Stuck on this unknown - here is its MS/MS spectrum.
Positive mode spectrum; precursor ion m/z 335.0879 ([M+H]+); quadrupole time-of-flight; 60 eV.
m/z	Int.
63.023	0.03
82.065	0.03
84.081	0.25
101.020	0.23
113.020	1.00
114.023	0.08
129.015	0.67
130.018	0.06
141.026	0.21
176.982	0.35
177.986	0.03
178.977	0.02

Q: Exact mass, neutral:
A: 334.0799
Q: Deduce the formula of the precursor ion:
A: C13H17F2N2O4S+
Q: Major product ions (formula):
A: 176.982 C6H3F2O2S+; 113.020 C6H3F2+; 84.081 C5H10N+; 63.023 C5H3+
Q: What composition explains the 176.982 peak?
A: C6H3F2O2S+
Q: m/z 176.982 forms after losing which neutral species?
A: C7H14N2O2
Q: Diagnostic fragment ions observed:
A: 84.081 = tetrahydropyridinium (piperidine type)
Q: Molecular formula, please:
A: C13H16F2N2O4S
Q: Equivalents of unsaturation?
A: 6
Q: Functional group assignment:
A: amide; alcohol; sulfonamide; benzene ring; piperidine; aryl fluoride
Q: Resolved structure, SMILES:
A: O=C(CNS(=O)(=O)c1c(F)cccc1F)N1CCC(O)CC1
Q: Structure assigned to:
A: 2,6-difluoro-N-[2-(4-hydroxypiperidin-1-yl)-2-oxoethyl]benzene-1-sulfonamide
